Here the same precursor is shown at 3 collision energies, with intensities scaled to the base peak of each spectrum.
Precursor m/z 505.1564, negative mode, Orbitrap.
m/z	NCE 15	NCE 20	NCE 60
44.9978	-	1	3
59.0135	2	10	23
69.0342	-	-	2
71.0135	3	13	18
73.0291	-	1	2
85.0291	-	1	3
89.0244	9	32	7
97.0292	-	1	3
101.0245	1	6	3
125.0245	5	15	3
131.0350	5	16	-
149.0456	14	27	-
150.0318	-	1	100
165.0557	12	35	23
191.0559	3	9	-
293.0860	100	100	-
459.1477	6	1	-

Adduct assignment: [M+HCOO]-. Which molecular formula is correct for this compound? C20H28O12. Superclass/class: Organic oxygen compounds > Organooxygen compounds > Carbohydrates and carbohydrate conjugates. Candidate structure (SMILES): COc1cc(C(C)=O)ccc1OC1OC(COC2OCC(O)C(O)C2O)C(O)C(O)C1O. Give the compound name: Neolloydosin.
